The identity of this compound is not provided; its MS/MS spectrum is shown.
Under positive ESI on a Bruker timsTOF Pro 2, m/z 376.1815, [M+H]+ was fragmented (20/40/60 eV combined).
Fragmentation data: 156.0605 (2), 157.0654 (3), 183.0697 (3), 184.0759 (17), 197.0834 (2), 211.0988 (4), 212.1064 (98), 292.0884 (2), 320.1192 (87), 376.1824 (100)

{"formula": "C18H25N5O2S", "smiles": "c1cc2c(cc1S(=O)(=O)N(C)C)nc(-c1cnn(C(C)(C)C)c1)n2CC", "name": "2-(1-tert-butyl-1H-pyrazol-4-yl)-1-ethyl-N,N-dimethyl-1H-1,3-benzodiazole-5-sulfonamide"}
